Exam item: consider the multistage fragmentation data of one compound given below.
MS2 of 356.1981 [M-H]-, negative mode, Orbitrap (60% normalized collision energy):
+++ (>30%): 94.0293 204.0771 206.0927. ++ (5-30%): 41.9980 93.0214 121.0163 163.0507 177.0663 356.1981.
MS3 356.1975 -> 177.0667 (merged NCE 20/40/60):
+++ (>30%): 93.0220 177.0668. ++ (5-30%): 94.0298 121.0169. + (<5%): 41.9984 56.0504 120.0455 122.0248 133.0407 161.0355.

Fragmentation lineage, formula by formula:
C20H26N3O3- -(C11H17NO)-> C9H9N2O2-
Which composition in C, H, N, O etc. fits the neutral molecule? C20H27N3O3. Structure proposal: O=C(c1ccc(=O)[nH]c1)N1CCN(C(=O)C2CC2C2CCCCC2)CC1.
